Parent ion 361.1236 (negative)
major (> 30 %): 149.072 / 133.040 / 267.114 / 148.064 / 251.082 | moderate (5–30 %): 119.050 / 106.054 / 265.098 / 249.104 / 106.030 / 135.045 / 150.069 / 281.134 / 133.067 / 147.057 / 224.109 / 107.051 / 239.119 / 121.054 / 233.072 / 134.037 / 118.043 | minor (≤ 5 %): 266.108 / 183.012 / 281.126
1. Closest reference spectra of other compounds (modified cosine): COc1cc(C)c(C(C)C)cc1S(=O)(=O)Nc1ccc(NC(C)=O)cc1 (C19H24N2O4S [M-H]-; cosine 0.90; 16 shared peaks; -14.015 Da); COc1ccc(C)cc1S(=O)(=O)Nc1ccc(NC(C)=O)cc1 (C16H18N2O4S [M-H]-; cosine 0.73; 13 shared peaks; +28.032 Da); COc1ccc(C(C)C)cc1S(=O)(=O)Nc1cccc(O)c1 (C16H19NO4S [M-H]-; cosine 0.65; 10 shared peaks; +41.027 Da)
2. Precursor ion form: [M-H]-
3. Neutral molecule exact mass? 362.1300
4. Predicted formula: C18H22N2O4S
5. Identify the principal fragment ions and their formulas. 149.072 C8H9N2O-, 148.064 C8H8N2O-, 133.040 C7H5N2O-, 119.050 C8H7O-, 106.054 C6H6N2-
6. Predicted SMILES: COc1ccc(C(C)C)cc1S(=O)(=O)Nc1ccc(NC(C)=O)cc1
7. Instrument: Bruker timsTOF Pro 2
8. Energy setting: 60 eV
9. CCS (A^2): 188.7
